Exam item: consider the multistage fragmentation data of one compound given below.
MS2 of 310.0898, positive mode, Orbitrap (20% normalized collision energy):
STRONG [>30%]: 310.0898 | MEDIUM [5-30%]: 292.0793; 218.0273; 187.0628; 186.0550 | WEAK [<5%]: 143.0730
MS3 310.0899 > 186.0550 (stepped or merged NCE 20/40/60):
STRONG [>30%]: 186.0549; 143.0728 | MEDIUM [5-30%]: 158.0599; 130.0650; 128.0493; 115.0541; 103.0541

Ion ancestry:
C18H16NO2S+ -(C7H8S)-> C11H8NO2+
ADDUCT	[M+H]+
FORMULA	C18H15NO2S
SMILES	Cc1ccc(SCc2nc3ccccc3cc2C(=O)O)cc1
NAME	2-{[(4-methylphenyl)sulfanyl]methyl}-3-quinolinecarboxylic acid
